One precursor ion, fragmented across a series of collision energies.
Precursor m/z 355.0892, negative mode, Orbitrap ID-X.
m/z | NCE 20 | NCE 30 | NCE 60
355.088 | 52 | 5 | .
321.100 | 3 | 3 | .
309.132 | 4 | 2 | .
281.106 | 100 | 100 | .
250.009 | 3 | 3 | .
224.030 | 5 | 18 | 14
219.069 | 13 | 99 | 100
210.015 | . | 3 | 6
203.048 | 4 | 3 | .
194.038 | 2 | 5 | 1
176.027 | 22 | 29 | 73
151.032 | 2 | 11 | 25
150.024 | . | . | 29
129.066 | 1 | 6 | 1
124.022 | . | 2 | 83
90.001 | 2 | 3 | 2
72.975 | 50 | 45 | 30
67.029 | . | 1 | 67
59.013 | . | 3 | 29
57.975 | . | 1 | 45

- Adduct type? [M-H]-
- Assigned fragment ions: 72.975 C2HOS-, 57.975 CNS-
- What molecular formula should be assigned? C14H20N4O3S2
- What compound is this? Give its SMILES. Cc1sc2nc(SCC(=O)NCCOCCO)nc(N)c2c1C
